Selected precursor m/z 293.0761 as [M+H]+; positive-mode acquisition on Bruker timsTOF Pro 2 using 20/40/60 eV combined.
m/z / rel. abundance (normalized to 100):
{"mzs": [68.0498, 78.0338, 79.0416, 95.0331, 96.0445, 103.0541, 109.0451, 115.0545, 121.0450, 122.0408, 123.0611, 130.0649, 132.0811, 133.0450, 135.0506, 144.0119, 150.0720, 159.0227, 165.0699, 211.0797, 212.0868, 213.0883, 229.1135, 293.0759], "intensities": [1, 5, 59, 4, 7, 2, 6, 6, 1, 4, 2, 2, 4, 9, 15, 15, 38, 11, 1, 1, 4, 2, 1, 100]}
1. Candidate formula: C14H13FN2O2S
2. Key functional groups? sulfonamide, benzene ring, pyridine, aryl fluoride
3. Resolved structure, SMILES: O=S(=O)(NC1(c2cccc(F)c2)CC1)c1cccnc1
